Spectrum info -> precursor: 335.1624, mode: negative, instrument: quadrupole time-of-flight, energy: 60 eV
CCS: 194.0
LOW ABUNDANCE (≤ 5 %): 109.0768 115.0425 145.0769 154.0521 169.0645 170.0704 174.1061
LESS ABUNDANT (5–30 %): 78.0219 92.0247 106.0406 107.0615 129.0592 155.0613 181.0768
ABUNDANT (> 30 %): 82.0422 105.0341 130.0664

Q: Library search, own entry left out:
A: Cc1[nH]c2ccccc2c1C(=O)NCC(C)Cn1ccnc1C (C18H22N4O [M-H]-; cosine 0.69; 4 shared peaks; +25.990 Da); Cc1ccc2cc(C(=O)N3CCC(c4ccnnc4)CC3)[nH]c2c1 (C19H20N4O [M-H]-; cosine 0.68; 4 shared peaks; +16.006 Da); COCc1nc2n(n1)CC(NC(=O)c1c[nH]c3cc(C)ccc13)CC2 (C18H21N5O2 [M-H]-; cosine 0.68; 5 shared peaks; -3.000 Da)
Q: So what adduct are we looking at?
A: [M-H]-
Q: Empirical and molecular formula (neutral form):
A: C18H20N6O
Q: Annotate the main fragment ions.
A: 106.0406 C5H4N3-, 82.0422 C3H4N3-, 78.0219 C4H2N2-
Q: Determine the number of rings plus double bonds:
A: 12
Q: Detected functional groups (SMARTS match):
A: amide, benzene ring, pyrazole
Q: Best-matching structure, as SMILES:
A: Cc1cccc(-n2cc(C(=O)Nc3ccnn3C3CCCC3)nn2)c1
